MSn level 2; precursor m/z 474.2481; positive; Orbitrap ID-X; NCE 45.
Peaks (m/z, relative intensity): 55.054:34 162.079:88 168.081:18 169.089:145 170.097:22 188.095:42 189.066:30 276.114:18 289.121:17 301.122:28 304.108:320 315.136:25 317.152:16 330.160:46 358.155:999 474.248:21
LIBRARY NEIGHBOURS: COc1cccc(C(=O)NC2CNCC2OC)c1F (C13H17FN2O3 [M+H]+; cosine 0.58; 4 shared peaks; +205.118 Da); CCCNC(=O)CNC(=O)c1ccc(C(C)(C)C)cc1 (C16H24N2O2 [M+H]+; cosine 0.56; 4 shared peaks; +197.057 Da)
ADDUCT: [M+H]+
FORMULA: C27H31N5O3
FRAGMENTS: 358.155 C22H20N3O2+, 330.160 C21H20N3O+, 304.108 C18H14N3O2+, 189.066 C10H9N2O2+, 169.089 C12H11N+, 162.079 C9H10N2O+, 55.054 C4H7+
SMILES: COc1cc(C(=O)N2CCC(O)C(N)C2)cc2nc(-c3cc4ccccc4n3CC3CC3)n(C)c12
